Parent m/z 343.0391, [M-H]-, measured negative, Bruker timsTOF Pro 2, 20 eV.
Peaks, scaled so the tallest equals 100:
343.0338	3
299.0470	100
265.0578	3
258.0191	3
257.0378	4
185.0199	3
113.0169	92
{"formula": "C14H11F3N2O3S", "groups": "carboxylic acid; amide; benzene ring; thiazole; trifluoromethyl", "smiles": "O=C(Cc1ccccc1C(F)(F)F)NCc1nc(C(=O)O)cs1"}
